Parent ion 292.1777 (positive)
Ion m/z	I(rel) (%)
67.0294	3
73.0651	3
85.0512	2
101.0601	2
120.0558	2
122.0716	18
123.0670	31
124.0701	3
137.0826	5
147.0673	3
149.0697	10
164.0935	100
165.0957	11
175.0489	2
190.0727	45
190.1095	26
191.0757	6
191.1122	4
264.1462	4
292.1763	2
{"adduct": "[M+H]+", "candidate_formulas": "C11H22FN5O3 (-0.8 ppm), C12H26N3O3P (-2.6 ppm), C14H21N5O2 (+3.1 ppm), C14H29NOS2 (+4.7 ppm); 10 CHNOPSFCl formulas within 10 ppm", "formula": "C14H21N5O2", "rdbe": "7", "groups": "ester; pyrimidine", "smiles": "CCOC(=O)C(C)C(C)Nc1cc(CC)nc2ncnn12", "name": "ethyl 3-({5-ethyl-[1,2,4]triazolo[1,5-a]pyrimidin-7-yl}amino)-2-methylbutanoate", "instrument": "Bruker timsTOF Pro 2", "collision_energy": "40 eV", "ccs": "172.8"}
